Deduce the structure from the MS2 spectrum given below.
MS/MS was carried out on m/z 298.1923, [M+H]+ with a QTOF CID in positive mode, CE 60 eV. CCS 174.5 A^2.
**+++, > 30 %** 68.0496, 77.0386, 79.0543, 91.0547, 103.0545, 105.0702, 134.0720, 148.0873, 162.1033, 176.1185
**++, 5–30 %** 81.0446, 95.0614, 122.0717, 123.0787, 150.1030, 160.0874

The [M+H]+ assignment implies a neutral mass of 298.1923 - 1.0073 = 297.1850 Da.
Of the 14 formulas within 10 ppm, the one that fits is C18H23N3O (+3.1 ppm, RDBE 9).
Peak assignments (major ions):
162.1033 C9H12N3+, loss of C9H12O
148.0873 C8H10N3+, loss of C10H14O
105.0702 C8H9+, loss of C10H15N3O
79.0543 C6H7+, loss of C12H17N3O
77.0386 C6H5+, loss of C12H19N3O; phenyl
Structural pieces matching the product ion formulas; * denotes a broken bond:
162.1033 *Cn1nc(C2CC2)nc1C1CC1
148.0873 *n1nc(C2CC2)nc1C1CC1
105.0702 *c1cc(C)ccc1C
Spectrum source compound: C(Cn1nc(C2CC2)nc1C1CC1)Oc1cc(C)ccc1C, C18H23N3O.
